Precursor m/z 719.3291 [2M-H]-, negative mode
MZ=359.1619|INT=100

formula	C19H24N2O5
rdbe	9
instrument	Bruker timsTOF Pro 2
collision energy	20 eV
ccs	257.8
